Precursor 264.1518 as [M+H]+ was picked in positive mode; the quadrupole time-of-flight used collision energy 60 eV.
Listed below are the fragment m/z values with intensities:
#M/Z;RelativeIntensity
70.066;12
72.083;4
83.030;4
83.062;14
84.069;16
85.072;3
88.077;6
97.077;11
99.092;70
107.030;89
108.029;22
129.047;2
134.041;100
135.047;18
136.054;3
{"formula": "C14H18FN3O", "rdbe": "7", "groups": "alcohol, tertiary amine, nitrile, benzene ring, piperazine, aryl fluoride", "smiles": "N#Cc1cc(F)ccc1CN1CCN(CCO)CC1"}
